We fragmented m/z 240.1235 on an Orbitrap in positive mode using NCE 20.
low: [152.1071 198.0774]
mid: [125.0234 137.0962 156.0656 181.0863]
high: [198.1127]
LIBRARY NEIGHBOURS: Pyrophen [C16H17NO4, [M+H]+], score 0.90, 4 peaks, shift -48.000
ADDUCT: [M+H]+
NEUTRAL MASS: 239.1158
FORMULA: C12H17NO4
CLASS: Organoheterocyclic compounds > Pyrans > Pyranones and derivatives
NP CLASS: Polyketides / Cyclic polyketides / 2-pyrone derivatives
SMILES: COc1cc(C(NC(C)=O)C(C)C)oc(=O)c1
NAME: Campyrone C
